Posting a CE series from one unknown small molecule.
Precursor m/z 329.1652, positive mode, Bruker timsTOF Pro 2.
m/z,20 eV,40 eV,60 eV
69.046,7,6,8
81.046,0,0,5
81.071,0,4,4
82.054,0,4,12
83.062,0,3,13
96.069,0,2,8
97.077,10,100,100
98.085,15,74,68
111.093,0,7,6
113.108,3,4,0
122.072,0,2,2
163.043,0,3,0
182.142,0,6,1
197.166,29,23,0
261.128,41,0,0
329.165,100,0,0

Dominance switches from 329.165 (C14H25N4O3S+) to 97.077 (C5H9N2+) across the collision energy range.
What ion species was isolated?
[M+H]+
MolecularFormula:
C14H24N4O3S
Canonical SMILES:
CN1CCN(S(=O)(=O)CCC2CCCO2)CC1c1ncc[nH]1
